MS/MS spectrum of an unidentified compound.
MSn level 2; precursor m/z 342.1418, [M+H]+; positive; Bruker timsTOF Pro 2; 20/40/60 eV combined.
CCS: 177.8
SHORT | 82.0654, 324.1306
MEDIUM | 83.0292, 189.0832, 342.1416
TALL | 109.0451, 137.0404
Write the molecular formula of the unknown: C19H17F2N3O
Give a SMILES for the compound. Cc1cc(F)ccc1C(=O)NCCc1ccn(-c2ccc(F)cc2)n1
